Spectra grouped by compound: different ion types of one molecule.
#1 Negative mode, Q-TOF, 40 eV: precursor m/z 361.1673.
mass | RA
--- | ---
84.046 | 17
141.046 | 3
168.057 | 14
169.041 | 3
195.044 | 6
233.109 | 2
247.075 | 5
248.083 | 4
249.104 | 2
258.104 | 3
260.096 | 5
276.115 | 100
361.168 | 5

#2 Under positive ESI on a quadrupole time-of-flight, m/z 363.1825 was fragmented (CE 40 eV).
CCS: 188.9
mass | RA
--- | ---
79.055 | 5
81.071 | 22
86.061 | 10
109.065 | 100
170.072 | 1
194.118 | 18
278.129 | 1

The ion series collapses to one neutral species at 362.1746 from 361.1673 as [M-H]-; 362.1752 from 363.1825 as [M+H]+.
Composition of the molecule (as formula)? C21H22N4O2. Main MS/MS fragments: from the [M-H]- precursor, 276.115 C17H14N3O-; 260.096 C17H12N2O-; 248.083 C15H10N3O-; 168.057 C10H6N3-; 84.046 C4H6NO-. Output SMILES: N#Cc1cc(NC(=O)C2CCCCC2N2CCCC2=O)nc2ccccc12.
